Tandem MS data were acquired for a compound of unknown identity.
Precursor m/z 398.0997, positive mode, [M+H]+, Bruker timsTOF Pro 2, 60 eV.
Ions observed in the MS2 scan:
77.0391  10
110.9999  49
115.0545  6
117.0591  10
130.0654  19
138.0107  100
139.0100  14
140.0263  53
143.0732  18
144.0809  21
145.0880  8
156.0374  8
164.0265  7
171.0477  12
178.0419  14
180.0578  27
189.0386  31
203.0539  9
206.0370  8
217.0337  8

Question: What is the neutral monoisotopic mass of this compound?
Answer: 397.0917
Question: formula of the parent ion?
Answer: C17H16ClF3N5O+
Question: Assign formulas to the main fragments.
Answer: 140.0263 C7H7ClN+, 138.0107 C7H5ClN+, 110.9999 C6H4Cl+
Question: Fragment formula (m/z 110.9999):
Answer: C6H4Cl+
Question: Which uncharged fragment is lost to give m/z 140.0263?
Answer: C10H9F3N4O
Question: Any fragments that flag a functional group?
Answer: 77.0391 = phenyl
Question: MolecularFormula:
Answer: C17H15ClF3N5O
Question: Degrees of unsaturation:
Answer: 11
Question: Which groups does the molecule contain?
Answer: aniline nitrogen; benzene ring; pyrrolidine; pyrazole; trifluoromethyl; aryl chloride
Question: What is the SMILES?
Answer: Cn1cc(-c2noc(C3CCN(c4ccccc4Cl)C3)n2)c(C(F)(F)F)n1
